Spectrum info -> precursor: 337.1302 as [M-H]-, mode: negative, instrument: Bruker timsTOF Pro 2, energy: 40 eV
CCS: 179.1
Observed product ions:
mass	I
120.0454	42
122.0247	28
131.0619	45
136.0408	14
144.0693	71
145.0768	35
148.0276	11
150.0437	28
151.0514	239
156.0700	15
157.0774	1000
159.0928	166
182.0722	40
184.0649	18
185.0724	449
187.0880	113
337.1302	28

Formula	C18H18N4O3
Smiles	Cc1cccc2[nH]c(CCC(=O)NCc3ccc([N+](=O)[O-])cc3)nc12
